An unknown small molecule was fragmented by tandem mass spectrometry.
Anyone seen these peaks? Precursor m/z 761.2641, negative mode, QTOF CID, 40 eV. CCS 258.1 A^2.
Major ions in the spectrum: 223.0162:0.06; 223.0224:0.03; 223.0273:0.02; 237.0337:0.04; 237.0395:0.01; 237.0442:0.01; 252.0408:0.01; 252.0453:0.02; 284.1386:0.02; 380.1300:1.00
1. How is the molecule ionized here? [2M-H]-
2. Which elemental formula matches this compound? C17H23N3O5S
3. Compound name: 2-[1-(2-methoxyphenyl)-1H-pyrazole-4-sulfonamido]-4-methylhexanoic acid
4. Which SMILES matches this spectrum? CCC(C)CC(NS(=O)(=O)c1cnn(-c2ccccc2OC)c1)C(=O)O
